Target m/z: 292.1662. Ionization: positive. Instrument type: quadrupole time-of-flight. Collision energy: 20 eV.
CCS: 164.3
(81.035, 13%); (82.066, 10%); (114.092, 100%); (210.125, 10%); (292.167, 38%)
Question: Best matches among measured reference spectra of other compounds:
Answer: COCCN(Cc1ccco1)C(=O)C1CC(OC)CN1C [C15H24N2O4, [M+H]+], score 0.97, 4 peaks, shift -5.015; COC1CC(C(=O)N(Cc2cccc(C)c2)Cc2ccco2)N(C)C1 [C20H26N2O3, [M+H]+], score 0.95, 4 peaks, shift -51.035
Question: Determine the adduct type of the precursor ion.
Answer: [M+H]+
Question: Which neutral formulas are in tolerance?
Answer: C8H21N9OS (-0.2 ppm), C15H21N3O3 (+2.2 ppm), C13H23F2N3S (+2.9 ppm), C15H24ClF2N (+8.2 ppm); 14 CHNOPSFCl formulas within 10 ppm
Question: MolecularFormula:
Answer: C15H21N3O3
Question: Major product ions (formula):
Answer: 210.125 C10H16N3O2+; 114.092 C6H12NO+; 82.066 C5H8N+; 81.035 C5H5O+
Question: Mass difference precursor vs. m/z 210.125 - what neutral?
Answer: C5H6O
Question: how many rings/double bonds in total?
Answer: 7
Question: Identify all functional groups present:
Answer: amide, methoxy, tertiary amine, nitrile, pyrrolidine, furan
Question: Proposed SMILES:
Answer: COC1CC(C(=O)N(CCC#N)Cc2ccco2)N(C)C1
